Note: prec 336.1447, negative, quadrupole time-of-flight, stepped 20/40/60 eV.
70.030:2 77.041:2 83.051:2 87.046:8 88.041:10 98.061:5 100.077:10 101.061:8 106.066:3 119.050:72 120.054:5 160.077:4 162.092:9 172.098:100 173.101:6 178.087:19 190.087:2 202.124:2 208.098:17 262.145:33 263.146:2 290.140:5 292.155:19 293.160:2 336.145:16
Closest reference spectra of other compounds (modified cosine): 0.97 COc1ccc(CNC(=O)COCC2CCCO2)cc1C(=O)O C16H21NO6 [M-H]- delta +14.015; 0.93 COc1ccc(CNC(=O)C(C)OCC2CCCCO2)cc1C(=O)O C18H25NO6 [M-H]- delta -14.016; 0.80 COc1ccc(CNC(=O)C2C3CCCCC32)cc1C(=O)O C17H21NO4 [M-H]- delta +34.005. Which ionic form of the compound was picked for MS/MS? [M-H]-. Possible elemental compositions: C17H23NO6 (-1.7 ppm), C13H25ClFN5S (+4.9 ppm), C13H19N7O4 (+6.3 ppm), C11H21F2N7OS (+6.9 ppm), C16H23F4NS (+9.6 ppm); 38 CHNOPSFCl formulas within 10 ppm. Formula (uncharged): C17H23NO6. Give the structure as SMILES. COc1ccc(CNC(=O)C(C)OCC2CCCO2)cc1C(=O)O.
